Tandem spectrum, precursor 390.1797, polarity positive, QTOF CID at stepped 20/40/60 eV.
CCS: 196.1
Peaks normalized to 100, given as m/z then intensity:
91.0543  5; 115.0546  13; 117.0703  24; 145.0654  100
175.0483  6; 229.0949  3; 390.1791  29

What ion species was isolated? [M+H]+. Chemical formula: C21H22F3N3O. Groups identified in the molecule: amide; aniline nitrogen; benzene ring; pyridine; piperidine; trifluoromethyl. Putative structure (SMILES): O=C(NC1CCN(c2ccc(C(F)(F)F)cn2)CC1)c1ccc2c(c1)CCC2.
